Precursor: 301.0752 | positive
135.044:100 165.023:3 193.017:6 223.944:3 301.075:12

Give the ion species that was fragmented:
[M+H]+
Exact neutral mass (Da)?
300.0681
Possible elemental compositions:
C14H12N4O2S (-0.6 ppm), C9H12F4N4OS (+3.8 ppm), C11H18F2O3S2 (+4.6 ppm); 26 CHNOPSFCl formulas within 5 ppm
From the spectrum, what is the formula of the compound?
C14H12N4O2S
DBE:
11
Structure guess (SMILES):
COc1ccc(C(=O)CSc2ncnc3nc[nH]c23)cc1
Instrument:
Orbitrap ID-X
Which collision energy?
NCE 20
